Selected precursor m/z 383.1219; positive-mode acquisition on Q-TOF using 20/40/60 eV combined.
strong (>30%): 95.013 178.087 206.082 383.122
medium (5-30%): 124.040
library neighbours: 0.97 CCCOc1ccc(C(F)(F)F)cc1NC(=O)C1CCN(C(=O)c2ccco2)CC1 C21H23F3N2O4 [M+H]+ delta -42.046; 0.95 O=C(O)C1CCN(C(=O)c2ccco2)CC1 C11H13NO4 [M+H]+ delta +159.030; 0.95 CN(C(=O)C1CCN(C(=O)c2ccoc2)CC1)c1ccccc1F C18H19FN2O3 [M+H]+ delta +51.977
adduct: [M+H]+
formula: C18H17F3N2O4
rdbe: 10
smiles: O=C(Nc1ccccc1OC(F)(F)F)C1CCN(C(=O)c2ccco2)CC1
